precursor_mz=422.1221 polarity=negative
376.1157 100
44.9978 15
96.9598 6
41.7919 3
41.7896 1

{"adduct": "[M+HCOO]-", "neutral_mass": "377.1232", "formula": "C18H23N3O2S2", "neutral_losses": "CH2O2 (formic acid from the adduct) to 376.1157", "groups": "amide; tertiary amine; thioether; benzene ring; morpholine; thiazole", "smiles": "O=C(NCC1(N2CCOCC2)CCSCC1)c1ccc2ncsc2c1", "instrument": "Orbitrap ID-X", "collision_energy": "NCE 15%"}
